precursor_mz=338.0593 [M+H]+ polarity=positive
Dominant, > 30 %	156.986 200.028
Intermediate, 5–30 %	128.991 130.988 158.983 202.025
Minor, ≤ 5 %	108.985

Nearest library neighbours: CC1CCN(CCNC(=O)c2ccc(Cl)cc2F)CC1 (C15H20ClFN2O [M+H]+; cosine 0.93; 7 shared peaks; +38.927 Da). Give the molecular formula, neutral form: C16H13ClFNO4. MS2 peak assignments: 200.028 C9H8ClFNO+; 156.986 C7H3ClFO+; 128.991 C6H3ClF+. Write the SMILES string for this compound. O=C(NCCOc1ccc2c(c1)OCO2)c1c(F)cccc1Cl. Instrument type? Bruker timsTOF Pro 2. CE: 20/40/60 eV combined. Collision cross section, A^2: 173.6.
